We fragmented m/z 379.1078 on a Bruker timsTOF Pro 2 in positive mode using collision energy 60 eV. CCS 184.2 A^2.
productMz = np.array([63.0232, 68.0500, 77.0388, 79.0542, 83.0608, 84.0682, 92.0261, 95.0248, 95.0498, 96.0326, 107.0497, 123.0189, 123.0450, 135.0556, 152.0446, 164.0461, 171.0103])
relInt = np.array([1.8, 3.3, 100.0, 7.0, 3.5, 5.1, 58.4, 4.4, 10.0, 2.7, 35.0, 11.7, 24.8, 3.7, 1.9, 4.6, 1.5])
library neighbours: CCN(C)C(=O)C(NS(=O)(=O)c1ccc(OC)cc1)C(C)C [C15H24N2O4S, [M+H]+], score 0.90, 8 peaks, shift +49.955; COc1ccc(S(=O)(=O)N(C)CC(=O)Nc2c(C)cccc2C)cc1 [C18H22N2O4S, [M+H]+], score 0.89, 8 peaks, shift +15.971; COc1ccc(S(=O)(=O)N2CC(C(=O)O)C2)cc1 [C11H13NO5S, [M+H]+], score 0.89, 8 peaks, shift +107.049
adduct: [M+H]+
formula: C16H18N4O5S
precursor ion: C16H19N4O5S+
fragments: 123.0189 C5H3N2O2+, 107.0497 C7H7O+, 77.0388 C6H5+
smiles: COc1ccc(S(=O)(=O)N2CCN(C(=O)c3ccc(=O)[nH]n3)CC2)cc1
